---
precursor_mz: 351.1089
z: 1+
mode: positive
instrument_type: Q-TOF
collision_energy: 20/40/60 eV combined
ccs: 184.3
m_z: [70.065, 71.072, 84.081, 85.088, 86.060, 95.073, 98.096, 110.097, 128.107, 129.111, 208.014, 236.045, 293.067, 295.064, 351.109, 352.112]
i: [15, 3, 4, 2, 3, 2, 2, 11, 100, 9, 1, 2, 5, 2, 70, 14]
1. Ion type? [M+H]+
2. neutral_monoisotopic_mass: 350.1009
3. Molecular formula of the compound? C15H18ClF3N2O2
4. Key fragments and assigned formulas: 128.107 C7H14NO+, 110.097 C7H12N+, 70.065 C4H8N+
5. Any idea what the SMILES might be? CC1CN(CC(=O)Nc2ccc(Cl)c(C(F)(F)F)c2)CC(C)O1
